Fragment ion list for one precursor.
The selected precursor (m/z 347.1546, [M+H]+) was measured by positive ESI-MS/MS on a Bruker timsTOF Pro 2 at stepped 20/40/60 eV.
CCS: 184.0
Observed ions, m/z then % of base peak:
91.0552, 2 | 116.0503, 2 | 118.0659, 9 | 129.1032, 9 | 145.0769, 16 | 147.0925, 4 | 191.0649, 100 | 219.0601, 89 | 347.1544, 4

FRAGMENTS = 219.0601 C11H11N2OS+, 191.0649 C10H11N2S+, 147.0925 C9H11N2+, 145.0769 C9H9N2+, 129.1032 C6H13N2O+, 118.0659 C8H8N+
FORMULA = C17H22N4O2S
RDBE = 9
SMILES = Cc1nc(SCC(=O)N2CCCC(C(N)=O)C2)c(C#N)c(C)c1C
NAME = 1-{2-[(3-cyano-4,5,6-trimethylpyridin-2-yl)sulfanyl]acetyl}piperidine-3-carboxamide
